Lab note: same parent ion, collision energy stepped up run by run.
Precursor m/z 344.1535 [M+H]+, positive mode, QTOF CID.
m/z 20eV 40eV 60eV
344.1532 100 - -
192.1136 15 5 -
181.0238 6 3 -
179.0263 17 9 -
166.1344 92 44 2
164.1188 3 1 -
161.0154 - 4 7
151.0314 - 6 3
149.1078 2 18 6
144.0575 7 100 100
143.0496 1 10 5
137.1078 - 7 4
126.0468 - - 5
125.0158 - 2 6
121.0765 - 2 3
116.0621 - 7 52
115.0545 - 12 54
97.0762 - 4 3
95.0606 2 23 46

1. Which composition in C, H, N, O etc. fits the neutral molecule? C19H22ClN3O
2. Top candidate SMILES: C1(C(=O)N2CCC(Cc3cnn(C)c3)C2)CC1c1ccc(Cl)cc1
3. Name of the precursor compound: 4-({1-[2-(4-chlorophenyl)cyclopropanecarbonyl]pyrrolidin-3-yl}methyl)-1-methyl-1H-pyrazole
